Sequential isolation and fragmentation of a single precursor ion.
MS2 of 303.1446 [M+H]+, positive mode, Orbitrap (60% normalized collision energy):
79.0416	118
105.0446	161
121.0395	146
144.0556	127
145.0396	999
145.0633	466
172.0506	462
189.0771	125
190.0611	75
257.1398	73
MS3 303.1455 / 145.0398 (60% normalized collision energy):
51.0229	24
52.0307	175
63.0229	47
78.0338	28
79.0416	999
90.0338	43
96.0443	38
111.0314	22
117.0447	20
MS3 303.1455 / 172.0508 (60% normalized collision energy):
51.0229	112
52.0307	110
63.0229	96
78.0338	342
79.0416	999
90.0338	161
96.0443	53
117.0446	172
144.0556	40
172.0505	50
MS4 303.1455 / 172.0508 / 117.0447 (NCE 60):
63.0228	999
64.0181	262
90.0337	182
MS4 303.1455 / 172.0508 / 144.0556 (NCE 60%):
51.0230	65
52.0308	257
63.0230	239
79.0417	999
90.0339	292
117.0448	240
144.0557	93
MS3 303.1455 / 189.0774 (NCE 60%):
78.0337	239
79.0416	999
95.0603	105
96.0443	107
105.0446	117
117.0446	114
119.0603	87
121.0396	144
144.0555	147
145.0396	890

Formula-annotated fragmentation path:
C15H19N4O3+, minus C6H13NO2 gives C9H6N3O+, minus C2HNO gives C7H5N2+
C15H19N4O3+, minus C6H13NO2 gives C9H6N3O+, minus CO gives C8H6N3+
C15H19N4O3+, minus C6H10O2 gives C9H9N4O+
Q: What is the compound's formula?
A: C15H18N4O3
Q: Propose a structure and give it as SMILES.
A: CCC(C)C(NC(=O)c1cnn(-c2cccnc2)c1)C(=O)O
